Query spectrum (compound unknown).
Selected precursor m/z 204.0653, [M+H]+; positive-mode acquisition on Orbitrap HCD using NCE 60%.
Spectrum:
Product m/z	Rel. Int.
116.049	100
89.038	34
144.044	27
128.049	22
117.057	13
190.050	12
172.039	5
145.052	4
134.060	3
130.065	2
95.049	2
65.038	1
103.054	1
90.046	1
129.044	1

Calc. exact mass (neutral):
203.0582
Determine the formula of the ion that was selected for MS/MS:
C11H10NO3+
Assign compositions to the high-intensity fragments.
190.050 C10H8NO3+, 172.039 C10H6NO2+, 145.052 C9H7NO+, 144.044 C9H6NO+, 128.049 C9H6N+, 117.057 C8H7N+, 116.049 C8H6N+
Fragment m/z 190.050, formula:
C10H8NO3+
Neutral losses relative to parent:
CH4O (methanol) to 172.039
Identify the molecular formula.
C11H9NO3
Double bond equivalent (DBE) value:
8
Functional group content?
carboxylic acid; methoxy; benzene ring; pyridine
Structure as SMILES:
c12ccccc1c(OC)c(C(=O)O)cn2
